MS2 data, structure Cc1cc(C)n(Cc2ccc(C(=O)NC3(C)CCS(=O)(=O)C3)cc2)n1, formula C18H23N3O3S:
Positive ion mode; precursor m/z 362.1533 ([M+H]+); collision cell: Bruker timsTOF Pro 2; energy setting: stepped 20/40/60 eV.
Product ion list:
77.0386 4 C6H5+
79.0543 4 C6H7+
90.0464 4 C7H6+
105.0701 34
106.0654 65 C7H8N+
107.0494 6 C7H7O+
118.0414 5
134.0606 36 C8H8NO+
146.0969 5 C10H12N+
213.1029 9 C13H13N2O+
238.0902 4 C12H16NO2S+
266.0851 50 C13H16NO3S+
362.1540 100 C18H24N3O3S+
CCS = 185.9
